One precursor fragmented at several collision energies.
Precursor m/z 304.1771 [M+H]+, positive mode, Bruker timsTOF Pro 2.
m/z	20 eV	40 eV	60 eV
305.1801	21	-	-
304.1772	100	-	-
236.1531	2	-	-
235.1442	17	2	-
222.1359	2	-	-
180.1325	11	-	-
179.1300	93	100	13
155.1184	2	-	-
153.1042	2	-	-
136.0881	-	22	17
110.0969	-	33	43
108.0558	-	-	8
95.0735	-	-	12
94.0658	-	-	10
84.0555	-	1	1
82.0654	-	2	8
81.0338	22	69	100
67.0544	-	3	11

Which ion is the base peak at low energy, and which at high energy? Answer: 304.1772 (C15H22N5O2+) and 81.0338 (C5H5O+), respectively.
{"formula": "C15H21N5O2", "name": "N-[(furan-2-yl)methyl]-2-{3-[(1H-1,2,4-triazol-1-yl)methyl]piperidin-1-yl}acetamide", "smiles": "c1ncn(CC2CCCN(CC(=O)NCc3ccco3)C2)n1"}
